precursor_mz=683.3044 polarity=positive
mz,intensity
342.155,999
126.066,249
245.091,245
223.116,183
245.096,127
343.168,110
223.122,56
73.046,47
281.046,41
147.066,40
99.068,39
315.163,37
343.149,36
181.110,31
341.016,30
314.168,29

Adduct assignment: [2M+H]+. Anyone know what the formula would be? C17H19N5O3. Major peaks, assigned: 342.155 C17H20N5O3+, 245.091 C13H13N2O3+, 181.110 C8H13N4O+, 147.066 C7H7N4+, 126.066 C5H8N3O+. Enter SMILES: C(C)n1cnnc1C1CN(C(=O)COc2ccc(C#N)cc2)CCO1. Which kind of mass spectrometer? Bruker timsTOF Pro 2. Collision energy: 60 eV. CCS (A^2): 239.6.
